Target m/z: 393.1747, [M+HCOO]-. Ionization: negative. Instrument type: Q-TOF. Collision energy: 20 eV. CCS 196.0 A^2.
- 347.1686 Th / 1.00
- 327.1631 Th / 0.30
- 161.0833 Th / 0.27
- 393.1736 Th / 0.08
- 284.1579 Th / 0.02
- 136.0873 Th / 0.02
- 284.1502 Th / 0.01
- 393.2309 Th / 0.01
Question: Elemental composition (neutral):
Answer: C18H22F2N4O
Question: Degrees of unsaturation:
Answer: 9
Question: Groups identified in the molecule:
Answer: urea; benzene ring; pyrimidine; aryl fluoride
Question: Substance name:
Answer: 1-[1-(2,4-difluorophenyl)-2-methylpropyl]-3-[(2,6-dimethylpyrimidin-4-yl)methyl]urea
Question: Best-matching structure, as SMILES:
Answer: N(Cc1cc(C)nc(C)n1)C(=O)NC(c1ccc(F)cc1F)C(C)C
